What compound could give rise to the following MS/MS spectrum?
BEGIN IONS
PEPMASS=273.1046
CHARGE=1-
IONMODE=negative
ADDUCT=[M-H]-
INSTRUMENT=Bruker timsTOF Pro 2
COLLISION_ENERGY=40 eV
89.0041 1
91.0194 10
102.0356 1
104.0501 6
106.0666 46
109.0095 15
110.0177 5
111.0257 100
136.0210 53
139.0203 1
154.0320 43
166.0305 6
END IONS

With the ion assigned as [M-H]-, the free molecule has mass 273.1046 + 1.0073 = 274.1119.
Mass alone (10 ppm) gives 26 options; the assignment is C15H15FN2O2, error +0.4 ppm, RDBE 9.
What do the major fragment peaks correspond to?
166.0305 C8H5FNO2-, loss of C7H9N
154.0320 C7H5FNO2-, loss of C8H9N
136.0210 C7H3FNO-, loss of C8H11NO
111.0257 C6H4FO-, loss of C9H10N2O
109.0095 C6H2FO-, loss of C9H12N2O
106.0666 C7H8N-, loss of C8H6FNO2
91.0194 C6H3O-, loss of C9H11FN2O
Substructure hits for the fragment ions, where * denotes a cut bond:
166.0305 *CNC(=O)c1cc(F)ccc1O
154.0320 *NC(=O)c1cc(F)ccc1O
136.0210 *NC(=O)c1cc(F)ccc1*
111.0257 *c1cc(F)ccc1O
All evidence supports C15H15FN2O2 with the connectivity CC(CNC(=O)c1cc(F)ccc1O)c1ccncc1.
